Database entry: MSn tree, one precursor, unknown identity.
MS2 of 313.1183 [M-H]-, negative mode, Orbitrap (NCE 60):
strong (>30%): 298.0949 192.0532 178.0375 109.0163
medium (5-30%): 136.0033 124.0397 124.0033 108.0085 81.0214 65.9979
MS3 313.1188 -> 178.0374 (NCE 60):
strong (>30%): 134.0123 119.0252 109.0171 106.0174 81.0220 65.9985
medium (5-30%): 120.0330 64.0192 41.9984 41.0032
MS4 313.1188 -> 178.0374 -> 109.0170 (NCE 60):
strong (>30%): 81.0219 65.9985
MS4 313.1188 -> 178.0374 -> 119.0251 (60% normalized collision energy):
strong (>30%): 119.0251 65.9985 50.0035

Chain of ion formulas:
C17H17N2O4- -(C9H11O)-> C8H6N2O3- -(C3H3NO)-> C5H3NO2-
C17H17N2O4- -(C9H11O)-> C8H6N2O3- -(C2H3O2)-> C6H3N2O-
FORMULA: C17H18N2O4
SMILES: COc1c[nH]c(C(=O)N2CCOC(c3ccccc3)C2)cc1=O
